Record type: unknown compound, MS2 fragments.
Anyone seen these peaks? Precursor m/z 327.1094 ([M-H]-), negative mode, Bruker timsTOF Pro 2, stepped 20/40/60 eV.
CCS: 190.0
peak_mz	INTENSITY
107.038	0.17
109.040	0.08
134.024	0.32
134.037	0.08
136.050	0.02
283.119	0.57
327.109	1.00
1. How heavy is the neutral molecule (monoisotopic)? 328.1172
2. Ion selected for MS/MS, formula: C16H15N4O4-
3. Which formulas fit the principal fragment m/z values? 283.119 C15H15N4O2-; 134.024 C7H4NO2-; 107.038 C4H3N4-
4. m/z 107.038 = C4H3N4-
5. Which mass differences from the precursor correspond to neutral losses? CO2 (carbon dioxide) to 283.119
6. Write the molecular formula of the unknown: C16H16N4O4
7. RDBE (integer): 11
8. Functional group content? carboxylic acid; amide; phenol; aniline nitrogen; benzene ring; pyrrolidine
9. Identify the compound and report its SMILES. c1(O)ccc(NC(=O)c2ccc(N3CCCC3)nn2)cc1C(=O)O
